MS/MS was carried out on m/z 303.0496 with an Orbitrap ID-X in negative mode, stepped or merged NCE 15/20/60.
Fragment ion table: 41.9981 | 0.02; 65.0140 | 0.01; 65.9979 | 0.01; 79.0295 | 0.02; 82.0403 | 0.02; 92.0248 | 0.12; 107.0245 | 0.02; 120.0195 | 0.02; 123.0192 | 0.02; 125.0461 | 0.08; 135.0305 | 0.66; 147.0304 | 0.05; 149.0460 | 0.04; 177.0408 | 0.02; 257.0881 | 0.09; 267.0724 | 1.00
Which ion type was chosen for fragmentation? [M+Cl]-
Parent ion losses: ClH (hydrogen chloride) to 267.0724
Based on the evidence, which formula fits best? C10H12N4O5
Enter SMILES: OCC1OC(n2ncc3c(O)ncnc32)C(O)C1O
